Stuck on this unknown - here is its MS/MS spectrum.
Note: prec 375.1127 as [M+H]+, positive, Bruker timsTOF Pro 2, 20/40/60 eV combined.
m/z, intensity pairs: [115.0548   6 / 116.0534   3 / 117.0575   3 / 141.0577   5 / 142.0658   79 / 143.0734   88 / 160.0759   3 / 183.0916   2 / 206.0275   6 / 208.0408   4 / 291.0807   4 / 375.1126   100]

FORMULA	C17H18N4O4S
GROUPS	alcohol, sulfonamide, benzene ring, pyridine, pyrrolidine
SMILES	Cc1noc(C2CC(O)CN2S(=O)(=O)c2ccc(C)c3ncccc23)n1
